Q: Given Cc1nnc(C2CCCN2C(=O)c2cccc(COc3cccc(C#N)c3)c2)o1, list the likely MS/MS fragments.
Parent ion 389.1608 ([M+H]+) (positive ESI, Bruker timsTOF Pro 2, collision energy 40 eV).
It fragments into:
HIGH:
118.0421, 236.0711 [C15H10NO2+]
MID:
90.0470 [C7H6+], 160.0400 [C9H6NO2+]
LOW:
89.0385 [C7H5+], 208.0766 [C14H10NO+]
Ion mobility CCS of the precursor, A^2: 187.0
